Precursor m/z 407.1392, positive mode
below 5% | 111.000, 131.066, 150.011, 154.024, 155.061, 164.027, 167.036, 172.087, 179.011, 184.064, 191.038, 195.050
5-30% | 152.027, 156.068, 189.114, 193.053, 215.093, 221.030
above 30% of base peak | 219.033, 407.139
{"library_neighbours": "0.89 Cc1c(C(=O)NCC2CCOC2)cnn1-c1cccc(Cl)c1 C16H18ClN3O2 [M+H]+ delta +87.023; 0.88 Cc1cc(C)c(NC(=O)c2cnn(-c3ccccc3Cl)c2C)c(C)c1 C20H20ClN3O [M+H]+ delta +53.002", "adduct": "[M+H]+", "candidate_formulas": "C21H19ClN6O (+2.6 ppm), C15H30Cl2FN2O3P (-8.8 ppm), C31H18O (-9.5 ppm); 177 CHNOPSFCl formulas within 10 ppm", "formula": "C21H19ClN6O", "fragments": "219.033 C11H8ClN2O+; 215.093 C11H11N4O+; 193.053 C10H10ClN2+", "rdbe": "15", "smiles": "Cc1nc(-c2ccc(C)c(NC(=O)c3cnn(-c4cccc(Cl)c4)c3C)c2)n[nH]1", "instrument": "Bruker timsTOF Pro 2", "collision_energy": "stepped 20/40/60 eV", "ccs": "212.1"}
